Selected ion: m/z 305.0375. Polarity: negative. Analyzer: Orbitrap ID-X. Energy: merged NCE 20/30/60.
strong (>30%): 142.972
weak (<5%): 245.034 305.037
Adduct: [M-H]-
What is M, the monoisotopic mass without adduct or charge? 306.0454
Possible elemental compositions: C11H12ClF5O2 (+0.6 ppm), C11H21Cl2FS2 (+0.7 ppm), C12H11ClN6S (-2.2 ppm), C16H12ClFO3 (-3.7 ppm); 42 CHNOPSFCl formulas within 5 ppm
What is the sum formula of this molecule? C12H11ClN6S
Report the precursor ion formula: C12H10ClN6S-
How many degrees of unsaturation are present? 10
Substructure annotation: thioether; benzene ring; aryl chloride
What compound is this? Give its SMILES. Clc1ccc(SCCNc2ccc3nnnn3n2)cc1
